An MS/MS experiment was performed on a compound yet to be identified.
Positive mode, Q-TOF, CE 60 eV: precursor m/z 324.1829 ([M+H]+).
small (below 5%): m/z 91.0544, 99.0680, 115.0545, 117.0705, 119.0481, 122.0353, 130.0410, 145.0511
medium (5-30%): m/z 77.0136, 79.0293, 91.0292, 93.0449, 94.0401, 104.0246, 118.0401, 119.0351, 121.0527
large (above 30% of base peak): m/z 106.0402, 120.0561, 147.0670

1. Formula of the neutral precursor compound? C18H21N5O
2. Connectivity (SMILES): CN(CC1OCCN(C)C1c1ccccc1)c1cnc(C#N)cn1
